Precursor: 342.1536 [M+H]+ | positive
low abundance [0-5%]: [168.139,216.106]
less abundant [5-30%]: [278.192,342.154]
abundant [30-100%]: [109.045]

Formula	C17H24FNO3S
Fragments	168.139 C10H18NO+, 109.045 C7H6F+
Smiles	CC(C(=O)NCC1CCCCC1)S(=O)(=O)Cc1ccc(F)cc1
Name	N-(cyclohexylmethyl)-2-[(4-fluorophenyl)methanesulfonyl]propanamide
Instrument	Bruker timsTOF Pro 2
Collision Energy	20 eV
Ccs	177.8
